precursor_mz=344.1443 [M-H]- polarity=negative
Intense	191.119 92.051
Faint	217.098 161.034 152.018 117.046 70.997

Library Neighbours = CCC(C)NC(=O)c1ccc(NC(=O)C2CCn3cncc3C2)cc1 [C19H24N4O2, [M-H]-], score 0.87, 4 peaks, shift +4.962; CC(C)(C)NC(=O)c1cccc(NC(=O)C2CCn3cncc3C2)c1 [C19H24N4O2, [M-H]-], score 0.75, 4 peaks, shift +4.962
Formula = C18H23N3O2S
Fragments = 191.119 C11H15N2O-, 152.018 C7H6NOS-, 117.046 C7H5N2-, 92.051 C6H6N-
Groups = amide, benzene ring, thiazole
Smiles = CCc1nc(CC(=O)Nc2ccccc2C(=O)NC(C)CC)cs1
Name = N-(butan-2-yl)-2-[2-(2-ethyl-1,3-thiazol-4-yl)acetamido]benzamide
Instrument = Bruker timsTOF Pro 2
Collision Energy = 40 eV
Ccs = 186.7
